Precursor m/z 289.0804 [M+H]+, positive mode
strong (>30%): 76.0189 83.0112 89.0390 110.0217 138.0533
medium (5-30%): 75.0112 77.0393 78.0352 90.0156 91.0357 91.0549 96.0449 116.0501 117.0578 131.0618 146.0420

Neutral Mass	288.0722
Candidate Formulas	C9H13ClN6O3 (-2.2 ppm), C12H11F3N2O3 (+3.3 ppm), C9H12N4O7 (+8.8 ppm); 47 CHNOPSFCl formulas within 10 ppm
Formula	C12H11F3N2O3
Smiles	C=CCN(CC(F)(F)F)C(=O)c1ccnc(C(=O)O)c1
Instrument	Bruker timsTOF Pro 2
Collision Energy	60 eV
